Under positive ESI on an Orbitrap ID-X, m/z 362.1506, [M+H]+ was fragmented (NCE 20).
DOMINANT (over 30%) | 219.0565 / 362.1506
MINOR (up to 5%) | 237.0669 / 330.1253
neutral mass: 361.1438
formula: C18H20FN3O4
precursor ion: C18H21FN3O4+
fragments: 219.0565 C11H8FN2O2+
smiles: C1CC(C(=O)OC)CCN1C(=O)c1nn(-c2ccc(F)cc2)cc1OC
